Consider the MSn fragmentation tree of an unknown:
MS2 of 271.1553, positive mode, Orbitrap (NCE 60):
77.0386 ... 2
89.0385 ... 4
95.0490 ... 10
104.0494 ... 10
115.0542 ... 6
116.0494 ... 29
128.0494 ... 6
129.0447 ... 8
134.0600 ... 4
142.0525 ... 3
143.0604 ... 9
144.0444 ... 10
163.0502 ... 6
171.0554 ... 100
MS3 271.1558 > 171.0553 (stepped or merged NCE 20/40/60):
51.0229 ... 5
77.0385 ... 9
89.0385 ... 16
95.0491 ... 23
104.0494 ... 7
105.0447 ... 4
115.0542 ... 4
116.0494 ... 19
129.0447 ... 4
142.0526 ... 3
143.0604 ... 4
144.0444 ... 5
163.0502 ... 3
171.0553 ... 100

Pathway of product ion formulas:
C15H19N4O+ -(C5H12N2)-> C10H7N2O+
- Ion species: [M+H]+
- Which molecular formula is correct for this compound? C15H18N4O
- Assigned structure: c1ccc(-n2cc(C(=O)N3CCNC(C)C3)cn2)cc1
